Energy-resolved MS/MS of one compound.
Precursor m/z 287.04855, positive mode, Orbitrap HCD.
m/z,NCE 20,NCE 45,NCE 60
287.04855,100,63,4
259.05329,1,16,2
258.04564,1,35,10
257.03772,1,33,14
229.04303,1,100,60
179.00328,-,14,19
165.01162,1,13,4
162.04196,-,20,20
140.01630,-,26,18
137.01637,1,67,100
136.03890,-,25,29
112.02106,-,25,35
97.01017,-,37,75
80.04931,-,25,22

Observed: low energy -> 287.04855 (C14H11N2O3S+) base peak; high energy -> 137.01637 (C6H5N2S+) base peak.
Adduct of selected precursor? [M+H]+. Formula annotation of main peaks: 259.05329 C13H11N2O2S+; 258.04564 C13H10N2O2S+; 257.03772 C13H9N2O2S+; 229.04303 C12H9N2OS+; 165.01162 C7H5N2OS+; 137.01637 C6H5N2S+; 136.03890 C7H6NO2+; 80.04931 C5H6N+. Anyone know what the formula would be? C14H10N2O3S. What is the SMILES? c1cc(-c2csc(Nc3ccc4c(c3)OCO4)n2)co1.
